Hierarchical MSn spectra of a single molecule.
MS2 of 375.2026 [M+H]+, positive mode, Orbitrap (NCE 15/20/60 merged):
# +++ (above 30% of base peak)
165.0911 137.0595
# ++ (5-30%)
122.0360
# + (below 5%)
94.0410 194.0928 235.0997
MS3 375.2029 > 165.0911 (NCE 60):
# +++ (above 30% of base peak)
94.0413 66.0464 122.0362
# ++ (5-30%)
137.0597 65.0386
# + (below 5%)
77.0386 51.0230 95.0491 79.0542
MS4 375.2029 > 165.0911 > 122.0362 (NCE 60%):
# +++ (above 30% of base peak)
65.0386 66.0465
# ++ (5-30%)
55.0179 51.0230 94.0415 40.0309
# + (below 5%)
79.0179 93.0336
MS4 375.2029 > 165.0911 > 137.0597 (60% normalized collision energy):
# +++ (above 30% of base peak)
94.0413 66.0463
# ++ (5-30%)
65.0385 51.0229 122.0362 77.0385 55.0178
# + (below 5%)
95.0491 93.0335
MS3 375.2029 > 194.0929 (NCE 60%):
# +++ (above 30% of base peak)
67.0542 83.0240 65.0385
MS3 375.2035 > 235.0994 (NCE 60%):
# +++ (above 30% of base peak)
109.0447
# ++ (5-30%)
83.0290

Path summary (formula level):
C19H27N4O4+ -(C9H14N4O2)-> C10H13O2+ -(C3H7)-> C7H6O2+
C19H27N4O4+ -(C9H14N4O2)-> C10H13O2+ -(C2H4)-> C8H9O2+
C19H27N4O4+ -(C10H15NO2)-> C9H12N3O2+
Formula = C19H26N4O4
Smiles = n1oc(C2CCCN(C(=O)NCc3ccc(OCC)c(OC)c3)C2)nc1C
